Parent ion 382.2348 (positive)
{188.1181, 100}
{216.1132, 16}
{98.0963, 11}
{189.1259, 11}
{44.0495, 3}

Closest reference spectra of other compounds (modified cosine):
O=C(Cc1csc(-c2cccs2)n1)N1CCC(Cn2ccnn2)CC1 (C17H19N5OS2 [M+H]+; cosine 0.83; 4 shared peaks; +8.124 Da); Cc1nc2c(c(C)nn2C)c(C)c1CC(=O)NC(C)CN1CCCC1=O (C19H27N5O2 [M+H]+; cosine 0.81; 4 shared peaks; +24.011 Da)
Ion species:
[M+H]+
Monoisotopic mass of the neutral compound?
381.2277
Proposed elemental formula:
C20H27N7O
Formula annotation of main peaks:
216.1132 C12H14N3O+, 189.1259 C11H15N3+, 188.1181 C11H14N3+, 98.0963 C6H12N+, 44.0495 C2H6N+
Which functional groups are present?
amide, pyridine, piperidine, pyrazole
SMILES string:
Cc1nc2c(c(C)nn2C)c(C)c1CC(=O)N1CCCC(Cn2ccnn2)C1
MS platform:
Orbitrap ID-X
CE:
45% (normalized)
